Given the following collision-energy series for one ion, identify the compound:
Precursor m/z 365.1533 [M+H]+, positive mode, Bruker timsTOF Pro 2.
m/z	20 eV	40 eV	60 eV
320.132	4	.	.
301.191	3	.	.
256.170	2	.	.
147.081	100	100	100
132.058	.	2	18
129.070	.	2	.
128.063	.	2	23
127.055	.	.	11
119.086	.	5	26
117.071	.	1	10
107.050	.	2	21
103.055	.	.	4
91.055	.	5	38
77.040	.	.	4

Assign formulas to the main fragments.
147.081 C10H11O+; 132.058 C9H8O+; 128.063 C10H8+; 127.055 C10H7+; 119.086 C9H11+; 107.050 C7H7O+; 91.055 C7H7+
Formula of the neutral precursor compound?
C18H24N2O4S
Tentative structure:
NC(=O)C1C2CCCC2CN1S(=O)(=O)CCc1ccc2c(c1)CCO2
